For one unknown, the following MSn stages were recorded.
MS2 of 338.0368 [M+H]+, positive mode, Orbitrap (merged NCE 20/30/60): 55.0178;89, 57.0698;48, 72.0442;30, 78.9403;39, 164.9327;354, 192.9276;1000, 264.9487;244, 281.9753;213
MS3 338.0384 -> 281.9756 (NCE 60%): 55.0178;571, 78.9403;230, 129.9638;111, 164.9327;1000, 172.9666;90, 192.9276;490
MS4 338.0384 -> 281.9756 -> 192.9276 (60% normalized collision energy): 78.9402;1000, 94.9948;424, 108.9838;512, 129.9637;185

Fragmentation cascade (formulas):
C13H18Cl2NO3S+ -(C4H8)-> C9H10Cl2NO3S+ -(C3H7NO2)-> C6H3Cl2OS+
formula: C13H17Cl2NO3S
smiles: CC(C)(C)NC(=O)CCS(=O)(=O)c1cc(Cl)ccc1Cl
